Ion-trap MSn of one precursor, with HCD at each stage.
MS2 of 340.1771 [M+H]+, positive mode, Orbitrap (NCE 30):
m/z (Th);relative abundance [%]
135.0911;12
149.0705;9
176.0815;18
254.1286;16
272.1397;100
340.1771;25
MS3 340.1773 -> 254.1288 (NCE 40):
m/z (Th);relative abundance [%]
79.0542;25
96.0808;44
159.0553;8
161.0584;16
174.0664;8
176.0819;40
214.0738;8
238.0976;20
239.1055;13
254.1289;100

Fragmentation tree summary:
C18H22N5O2+ -(C3H6N2O)-> C15H16N3O+
FORMULA: C18H21N5O2
SMILES: N(c1ncnc2c(OC)cccc12)C1CC(Cn2ccnc2)CC1O
